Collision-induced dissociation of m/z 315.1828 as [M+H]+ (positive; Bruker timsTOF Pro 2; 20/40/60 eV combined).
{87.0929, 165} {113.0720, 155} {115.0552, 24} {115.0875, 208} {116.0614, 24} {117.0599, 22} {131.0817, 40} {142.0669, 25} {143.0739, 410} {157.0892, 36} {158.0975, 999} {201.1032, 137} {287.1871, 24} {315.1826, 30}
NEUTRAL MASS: 314.1743
CANDIDATE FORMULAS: C8H24FN8O2P (+3.6 ppm), C17H22N4O2 (+4.0 ppm), C12H28FN2O4P (-4.9 ppm), C16H26O6 (+8.2 ppm); 26 CHNOPSFCl formulas within 10 ppm
FORMULA: C17H22N4O2
SMILES: Cc1ccc2c(CCNC(=O)N3CCNC(=O)C3C)c[nH]c2c1
